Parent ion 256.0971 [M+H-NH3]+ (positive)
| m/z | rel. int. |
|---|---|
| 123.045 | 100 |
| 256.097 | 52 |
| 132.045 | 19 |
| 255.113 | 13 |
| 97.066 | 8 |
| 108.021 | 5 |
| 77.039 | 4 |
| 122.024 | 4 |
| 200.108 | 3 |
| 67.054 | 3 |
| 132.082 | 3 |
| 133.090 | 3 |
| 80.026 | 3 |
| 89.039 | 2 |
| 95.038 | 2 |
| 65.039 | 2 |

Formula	C15H16N2O3
Smiles	CCc1ccc(C(=O)Nc2ccc(CC(N)=O)cc2)o1
Instrument	Bruker timsTOF Pro 2
Collision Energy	stepped 20/40/60 eV
Ccs	160.2
